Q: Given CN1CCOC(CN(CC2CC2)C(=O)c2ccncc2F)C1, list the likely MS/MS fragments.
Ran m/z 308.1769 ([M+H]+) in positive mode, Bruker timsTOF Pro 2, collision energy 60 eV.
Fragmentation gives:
moderate: 76.0187 [C5H2N+]; 82.0658 [C5H8N+]; 84.0816 [C5H10N+]; 86.0971 [C5H12N+]; 88.0764 [C4H10NO+]; 96.0814 [C6H10N+]
major: 70.0657 [C4H8N+]; 96.0249 [C5H3FN+]; 98.0407 [C5H5FN+]; 112.0760 [C6H10NO+]; 114.0918 [C6H12NO+]; 124.0196 [C6H3FNO+]
